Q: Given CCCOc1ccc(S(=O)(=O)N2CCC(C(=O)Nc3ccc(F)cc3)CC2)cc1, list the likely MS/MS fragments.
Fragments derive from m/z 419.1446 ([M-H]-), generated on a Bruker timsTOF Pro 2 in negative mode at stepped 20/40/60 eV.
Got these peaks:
- large, > 30 %: 214.054 [C9H12NO3S-],419.145 [C21H24FN2O4S-]
- medium, 5–30 %: 171.000,199.047,214.061
- small, ≤ 5 %: 107.037,199.070,309.097
CCS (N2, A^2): 209.7
